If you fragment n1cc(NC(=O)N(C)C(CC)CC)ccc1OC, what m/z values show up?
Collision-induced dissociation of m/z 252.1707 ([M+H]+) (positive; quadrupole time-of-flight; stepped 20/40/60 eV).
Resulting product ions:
76.0185/2.3 [C5H2N+] 80.0373/6.0 [C4H4N2+] 91.0297/6.3 [C5H3N2+] 102.1285/3.8 [C6H16N+] 108.0327/16.6 [C5H4N2O+]
119.0248/18.2 [C6H3N2O+] 136.0276/28.1 [C6H4N2O2+] 151.0512/100.0 [C7H7N2O2+] 252.1710/6.7 [C13H22N3O2+]
CCS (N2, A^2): 162.5
